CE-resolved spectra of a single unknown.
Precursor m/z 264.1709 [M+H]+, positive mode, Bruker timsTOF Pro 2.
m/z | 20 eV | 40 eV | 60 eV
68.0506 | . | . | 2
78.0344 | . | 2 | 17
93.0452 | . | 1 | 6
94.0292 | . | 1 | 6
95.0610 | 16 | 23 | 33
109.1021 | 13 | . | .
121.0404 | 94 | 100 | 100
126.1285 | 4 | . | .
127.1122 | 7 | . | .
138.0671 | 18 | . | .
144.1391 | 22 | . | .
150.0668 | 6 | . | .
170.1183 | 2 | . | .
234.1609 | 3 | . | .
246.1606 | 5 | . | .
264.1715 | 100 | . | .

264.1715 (C14H22N3O2+) is most intense at low collision energy but is overtaken by 121.0404 (C6H5N2O+) at high collision energy.
Determine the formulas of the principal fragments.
144.1391 C8H18NO+, 138.0671 C6H8N3O+, 121.0404 C6H5N2O+, 109.1021 C8H13+, 95.0610 C5H7N2+, 78.0344 C5H4N+
Identify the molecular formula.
C14H21N3O2
Give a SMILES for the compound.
CC(C)C1OCCC1CNC(=O)Nc1cccnc1
Give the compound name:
3-{[(2R,3R)-2-(propan-2-yl)oxolan-3-yl]methyl}-1-(pyridin-3-yl)urea
